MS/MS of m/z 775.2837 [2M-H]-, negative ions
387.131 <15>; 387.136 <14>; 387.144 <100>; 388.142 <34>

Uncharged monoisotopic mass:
388.1457
MolecularFormula:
C20H24N2O4S
Instrument:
Bruker timsTOF Pro 2
Which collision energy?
20 eV
Collision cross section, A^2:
268.0
